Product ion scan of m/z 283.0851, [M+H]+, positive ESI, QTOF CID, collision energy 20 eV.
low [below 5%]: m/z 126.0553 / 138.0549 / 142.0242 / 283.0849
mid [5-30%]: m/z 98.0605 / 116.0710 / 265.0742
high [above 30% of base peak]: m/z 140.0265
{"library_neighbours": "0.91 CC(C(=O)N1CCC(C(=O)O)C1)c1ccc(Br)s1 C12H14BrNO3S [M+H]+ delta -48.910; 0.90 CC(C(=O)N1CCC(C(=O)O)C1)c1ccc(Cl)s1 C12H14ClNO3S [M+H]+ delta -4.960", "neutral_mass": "282.0771", "candidate_formulas": "C6H14F4N4O2S (+1.6 ppm), C13H15ClN2O3 (+2.5 ppm), C8H16Cl2N6O (+5.5 ppm); 35 CHNOPSFCl formulas within 10 ppm", "formula": "C13H15ClN2O3", "groups": "carboxylic acid, amide, aniline nitrogen, benzene ring, aryl chloride", "smiles": "O=C(CNc1ccccc1Cl)NC1CC(C(=O)O)C1"}
